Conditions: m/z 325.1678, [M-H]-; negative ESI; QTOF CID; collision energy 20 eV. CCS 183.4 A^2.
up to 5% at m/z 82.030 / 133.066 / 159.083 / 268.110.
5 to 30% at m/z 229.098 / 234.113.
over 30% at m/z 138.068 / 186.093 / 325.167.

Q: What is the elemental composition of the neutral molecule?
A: C18H22N4O2
Q: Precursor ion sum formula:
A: C18H21N4O2-
Q: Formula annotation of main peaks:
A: 229.098 C13H13N2O2-; 186.093 C12H12NO-; 138.068 C6H8N3O-
Q: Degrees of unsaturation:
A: 10
Q: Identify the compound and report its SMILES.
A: Cc1cc(C(=O)NC(Cc2ccccc2)C(=O)NC2CC2)n(C)n1
